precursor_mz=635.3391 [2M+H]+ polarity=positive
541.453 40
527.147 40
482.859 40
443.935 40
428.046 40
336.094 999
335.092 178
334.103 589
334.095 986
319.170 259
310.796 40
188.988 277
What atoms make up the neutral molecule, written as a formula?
C16H20FN5O
Instrument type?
Bruker timsTOF Pro 2
Energy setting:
40 eV
Collision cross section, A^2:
235.1
